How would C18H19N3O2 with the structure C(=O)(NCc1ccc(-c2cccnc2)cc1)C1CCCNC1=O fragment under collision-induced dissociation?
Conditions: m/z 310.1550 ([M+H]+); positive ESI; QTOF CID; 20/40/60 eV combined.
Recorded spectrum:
strong (>30%): 168.0818 169.0890 211.0880 310.1556
medium (5-30%): 167.0738
weak (<5%): 154.0657
Collision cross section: 187.9
